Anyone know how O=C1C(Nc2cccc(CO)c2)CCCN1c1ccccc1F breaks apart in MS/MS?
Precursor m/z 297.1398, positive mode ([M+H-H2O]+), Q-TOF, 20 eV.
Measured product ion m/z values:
<pre>
297.140,38
269.146,21
249.139,4
164.087,17
162.072,100
160.112,3
158.097,23
145.088,5
143.072,4
132.081,7
124.056,6
108.081,11
</pre>
Collision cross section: 163.6
